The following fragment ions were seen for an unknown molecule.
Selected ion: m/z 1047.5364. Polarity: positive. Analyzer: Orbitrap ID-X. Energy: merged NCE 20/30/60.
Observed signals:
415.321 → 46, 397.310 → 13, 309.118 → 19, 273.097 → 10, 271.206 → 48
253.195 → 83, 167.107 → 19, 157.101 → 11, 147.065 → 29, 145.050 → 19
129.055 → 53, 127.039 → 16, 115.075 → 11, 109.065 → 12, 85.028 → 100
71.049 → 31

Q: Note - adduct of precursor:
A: [M+H-H2O]+
Q: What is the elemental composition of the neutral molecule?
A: C51H84O23
Q: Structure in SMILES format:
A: CC(CCC1(O)OC2CC3C4CC=C5CC(OC6OC(CO)C(OC7OC(CO)C(O)C(O)C7O)C(O)C6OC6OC(C)C(O)C(O)C6O)CCC5(C)C4CCC3(C)C2C1C)COC1OC(CO)C(O)C(O)C1O
Q: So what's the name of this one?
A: Protodeltonin
Q: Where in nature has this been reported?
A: Balanites aegyptiaca, Trigonella foenum-graecum, Dioscorea sinoparviflora and others
